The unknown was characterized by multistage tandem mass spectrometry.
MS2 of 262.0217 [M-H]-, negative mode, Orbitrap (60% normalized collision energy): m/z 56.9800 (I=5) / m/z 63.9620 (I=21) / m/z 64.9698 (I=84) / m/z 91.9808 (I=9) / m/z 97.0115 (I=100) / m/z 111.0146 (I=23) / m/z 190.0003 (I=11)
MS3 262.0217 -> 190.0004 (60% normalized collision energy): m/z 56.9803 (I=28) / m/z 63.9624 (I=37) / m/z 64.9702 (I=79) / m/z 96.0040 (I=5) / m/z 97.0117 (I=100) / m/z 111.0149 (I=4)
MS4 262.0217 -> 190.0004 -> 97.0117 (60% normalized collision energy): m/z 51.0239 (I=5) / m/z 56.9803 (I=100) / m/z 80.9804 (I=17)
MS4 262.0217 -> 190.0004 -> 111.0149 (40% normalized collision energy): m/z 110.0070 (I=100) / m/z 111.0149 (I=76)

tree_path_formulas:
C9H12NO4S2- -(C3H4O2)-> C6H8NO2S2- -(CH3NO2S)-> C5H5S-
Which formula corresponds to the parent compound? C9H13NO4S2
SMILES: Cc1ccc(S(=O)(=O)N(C)CCC(=O)O)s1
